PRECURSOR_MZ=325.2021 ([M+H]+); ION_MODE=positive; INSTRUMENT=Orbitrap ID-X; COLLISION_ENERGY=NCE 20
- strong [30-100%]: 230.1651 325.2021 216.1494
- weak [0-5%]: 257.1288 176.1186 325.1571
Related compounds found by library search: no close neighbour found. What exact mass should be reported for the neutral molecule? 324.1950. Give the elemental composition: C19H24N4O. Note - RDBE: 10. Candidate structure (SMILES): c1(OCC2CCCN(c3nc(C)nc4c3CCC4)C2)ccncc1.
